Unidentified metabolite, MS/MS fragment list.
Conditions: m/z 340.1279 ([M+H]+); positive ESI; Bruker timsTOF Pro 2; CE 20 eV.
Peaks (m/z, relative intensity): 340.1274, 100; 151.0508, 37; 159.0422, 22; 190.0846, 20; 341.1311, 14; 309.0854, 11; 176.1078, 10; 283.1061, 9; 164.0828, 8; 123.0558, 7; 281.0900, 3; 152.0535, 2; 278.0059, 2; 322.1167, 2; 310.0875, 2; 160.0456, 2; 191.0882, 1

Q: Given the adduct [M+H]+, what is the neutral mass? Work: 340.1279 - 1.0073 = 339.1206 Da.
Elemental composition C16H16F3N3O2 (+3.4 ppm, RDBE 9), picked from 62 formulas within 10 ppm.
Interpretation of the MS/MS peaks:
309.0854 C15H12F3N2O2+, loss of methylamine (CH5N)
190.0846 C9H11F3N+, loss of C7H6N2O2
159.0422 C8H6F3+, loss of C8H11N3O2
151.0508 C7H7N2O2+, loss of C9H10F3N
123.0558 C6H7N2O+, loss of C10H10F3NO
Bond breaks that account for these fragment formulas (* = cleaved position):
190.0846 *N(C)Cc1ccc(C(F)(F)F)cc1
159.0422 *Cc1ccc(C(F)(F)F)cc1
151.0508 *C(=O)c1nc(C)c(C)[nH]c1=O
123.0558 *c1nc(C)c(C)[nH]c1=O
Match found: C16H16F3N3O2 / Cc1nc(C(=O)N(C)Cc2ccc(C(F)(F)F)cc2)c(=O)[nH]c1C
